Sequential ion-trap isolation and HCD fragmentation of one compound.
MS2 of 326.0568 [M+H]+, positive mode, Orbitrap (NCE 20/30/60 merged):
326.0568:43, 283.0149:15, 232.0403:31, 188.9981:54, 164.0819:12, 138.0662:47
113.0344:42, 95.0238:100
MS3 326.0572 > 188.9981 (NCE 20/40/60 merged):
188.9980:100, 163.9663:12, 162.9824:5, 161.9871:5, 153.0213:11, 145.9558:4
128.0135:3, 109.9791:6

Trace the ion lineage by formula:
C13H14Cl2N5O+ -(C6H7N3O)-> C7H7Cl2N2+
formula	C13H13Cl2N5O
smiles	O=C(c1ccn[nH]1)N1CCN(c2ncc(Cl)cc2Cl)CC1
